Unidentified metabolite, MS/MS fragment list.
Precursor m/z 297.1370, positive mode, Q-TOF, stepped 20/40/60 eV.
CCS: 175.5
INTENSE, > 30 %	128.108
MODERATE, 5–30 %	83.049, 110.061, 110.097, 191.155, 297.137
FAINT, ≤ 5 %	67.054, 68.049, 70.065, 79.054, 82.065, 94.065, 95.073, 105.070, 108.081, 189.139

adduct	[M+H]+
formula	C15H21ClN2O2
groups	amide, alcohol, tertiary amine, benzene ring, piperidine, aryl chloride
smiles	O=C(CCN1CCC(CO)CC1)Nc1ccc(Cl)cc1
